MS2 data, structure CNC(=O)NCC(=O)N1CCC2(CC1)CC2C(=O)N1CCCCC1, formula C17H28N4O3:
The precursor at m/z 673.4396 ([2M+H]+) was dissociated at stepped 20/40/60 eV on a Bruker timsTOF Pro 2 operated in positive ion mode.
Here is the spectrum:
BEGIN PEAKS
(280.203, 100.0) (C15H26N3O2+)
(337.224, 93.2) (C17H29N4O3+)
(223.181, 40.1) (C13H23N2O+)
(306.181, 24.5) (C16H24N3O3+)
(86.097, 8.1) (C5H12N+)
(138.094, 2.3)
(96.080, 2.1) (C6H10N+)
END PEAKS
